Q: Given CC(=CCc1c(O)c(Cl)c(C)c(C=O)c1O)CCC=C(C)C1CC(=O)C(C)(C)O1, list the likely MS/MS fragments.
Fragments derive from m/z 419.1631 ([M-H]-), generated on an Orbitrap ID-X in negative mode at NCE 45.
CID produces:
187.0391:7 197.0003:74 198.0082:10 201.0550:48 208.9998:16 215.0704:19 216.0779:71 237.0305:7 238.0388:14 252.0541:21 297.1475:7 333.1241:100 419.1603:44
